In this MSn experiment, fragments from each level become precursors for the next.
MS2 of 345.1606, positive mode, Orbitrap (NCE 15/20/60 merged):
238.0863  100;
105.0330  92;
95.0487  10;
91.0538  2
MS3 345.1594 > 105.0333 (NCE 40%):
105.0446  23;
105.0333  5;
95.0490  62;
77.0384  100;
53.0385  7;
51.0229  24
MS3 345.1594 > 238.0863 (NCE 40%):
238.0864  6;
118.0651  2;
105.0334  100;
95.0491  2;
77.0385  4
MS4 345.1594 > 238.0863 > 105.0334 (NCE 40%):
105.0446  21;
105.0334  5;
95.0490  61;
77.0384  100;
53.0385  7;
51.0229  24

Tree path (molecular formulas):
C22H21N2O2+ -(C15H16N2O)-> C7H5O+
C22H21N2O2+ -(C7H9N)-> C15H12NO2+ -(C8H7NO)-> C7H5O+
{"adduct": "[M+H]+", "formula": "C22H20N2O2", "smiles": "c1cccc(C(=O)N(C)c2ccccc2C(=O)NCc2ccccc2)c1", "name": "2-[benzoyl(methyl)amino]-N-benzylbenzamide"}
